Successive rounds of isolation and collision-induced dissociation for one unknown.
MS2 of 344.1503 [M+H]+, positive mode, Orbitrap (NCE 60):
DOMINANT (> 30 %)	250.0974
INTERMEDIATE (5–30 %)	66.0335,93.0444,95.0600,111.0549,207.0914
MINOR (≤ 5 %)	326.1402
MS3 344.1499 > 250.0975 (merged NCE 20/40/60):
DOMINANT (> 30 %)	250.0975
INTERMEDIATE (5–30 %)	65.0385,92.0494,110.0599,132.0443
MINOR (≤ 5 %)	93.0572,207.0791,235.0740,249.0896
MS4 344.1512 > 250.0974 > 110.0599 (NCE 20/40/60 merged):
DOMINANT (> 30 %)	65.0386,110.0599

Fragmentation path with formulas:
C20H18N5O+ -(C5H6N2)-> C15H12N3O+
Deduce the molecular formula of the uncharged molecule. C20H17N5O
Canonical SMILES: Cc1cncc(C(=O)Nc2cccc(-c3cn4cccc(C)c4n3)c2)n1
